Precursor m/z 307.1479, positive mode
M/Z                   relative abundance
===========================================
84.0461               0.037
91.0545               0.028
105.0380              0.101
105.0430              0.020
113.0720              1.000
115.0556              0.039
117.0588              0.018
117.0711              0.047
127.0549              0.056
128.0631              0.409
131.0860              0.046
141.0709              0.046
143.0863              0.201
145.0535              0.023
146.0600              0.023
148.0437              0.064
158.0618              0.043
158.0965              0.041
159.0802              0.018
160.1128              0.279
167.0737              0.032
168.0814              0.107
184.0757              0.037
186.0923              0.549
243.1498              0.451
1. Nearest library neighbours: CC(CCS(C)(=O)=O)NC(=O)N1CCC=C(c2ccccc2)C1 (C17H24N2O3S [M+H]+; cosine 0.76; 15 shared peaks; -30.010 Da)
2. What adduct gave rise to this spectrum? [M+H]+
3. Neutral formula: C16H22N2O2S
4. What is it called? N-(1-methanesulfinylpropan-2-yl)-5-phenyl-1,2,3,6-tetrahydropyridine-1-carboxamide
5. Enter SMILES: CC(CS(C)=O)NC(=O)N1CCC=C(c2ccccc2)C1
6. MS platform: Bruker timsTOF Pro 2
7. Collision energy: 40 eV
8. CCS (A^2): 176.0
